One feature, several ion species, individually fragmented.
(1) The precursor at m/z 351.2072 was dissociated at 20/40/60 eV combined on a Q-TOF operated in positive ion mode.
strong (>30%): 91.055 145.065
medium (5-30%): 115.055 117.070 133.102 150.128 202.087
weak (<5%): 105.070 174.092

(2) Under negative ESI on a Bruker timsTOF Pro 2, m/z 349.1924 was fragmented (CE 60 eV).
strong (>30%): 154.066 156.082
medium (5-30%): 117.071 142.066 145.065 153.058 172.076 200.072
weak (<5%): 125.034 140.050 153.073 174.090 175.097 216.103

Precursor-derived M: 350.1999 from 351.2072 as [M+H]+, 350.1997 from 349.1924 as [M-H]-.
formula: C22H26N2O2
fragments: from the [M-H]- precursor, 200.072 C12H10NO2-; 172.076 C11H10NO-; 156.082 C11H10N-; 154.066 C11H8N-; 117.071 C9H9-
smiles: CC(NC(=O)CNC(=O)c1ccc2c(c1)CCC2)C(C)c1ccccc1
